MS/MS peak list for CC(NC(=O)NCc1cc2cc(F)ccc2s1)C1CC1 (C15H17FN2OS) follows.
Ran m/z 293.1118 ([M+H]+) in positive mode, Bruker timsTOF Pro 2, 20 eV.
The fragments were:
73.0398 (2)  86.0963 (15)  165.0176 (100)  167.0142 (6)  225.0500 (2)  293.1122 (58)
CCS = 166.8
